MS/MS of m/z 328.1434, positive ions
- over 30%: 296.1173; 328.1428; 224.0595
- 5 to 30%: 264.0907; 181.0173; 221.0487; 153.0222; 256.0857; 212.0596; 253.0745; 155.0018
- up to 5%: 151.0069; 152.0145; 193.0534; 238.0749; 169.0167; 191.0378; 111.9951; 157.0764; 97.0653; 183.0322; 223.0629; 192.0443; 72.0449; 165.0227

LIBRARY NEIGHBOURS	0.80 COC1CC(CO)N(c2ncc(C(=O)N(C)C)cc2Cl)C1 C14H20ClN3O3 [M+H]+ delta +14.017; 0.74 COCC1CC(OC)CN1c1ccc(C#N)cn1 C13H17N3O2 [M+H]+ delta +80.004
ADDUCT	[M+H]+
CANDIDATE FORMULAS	C15H22ClN3O3 (+3.5 ppm), C13H24ClF2N3S (+4.2 ppm), C10H22FN5O4S (-4.7 ppm), C13H26FNO3S2 (+7.1 ppm), C8H19ClFN9O2 (+8.2 ppm); 43 CHNOPSFCl formulas within 10 ppm
FORMULA	C15H22ClN3O3
FRAGMENTS	296.1173 C14H19ClN3O2+; 264.0907 C13H15ClN3O+; 224.0595 C10H11ClN3O+
SMILES	COCC1CC(OC)CN1c1ncc(C(=O)N(C)C)cc1Cl
INSTRUMENT	Bruker timsTOF Pro 2
COLLISION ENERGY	20/40/60 eV combined
CCS	177.6
